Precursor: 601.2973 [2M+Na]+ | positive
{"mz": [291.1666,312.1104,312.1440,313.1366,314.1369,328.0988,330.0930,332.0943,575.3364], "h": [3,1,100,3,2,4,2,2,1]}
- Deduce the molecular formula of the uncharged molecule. C14H19N5O2
- Deduce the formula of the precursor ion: C28H38N10NaO4+
- Annotate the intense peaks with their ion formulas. 312.1440 C14H19N5NaO2+
- Instrument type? Bruker timsTOF Pro 2
- Which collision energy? 20 eV
- CCS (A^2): 233.3
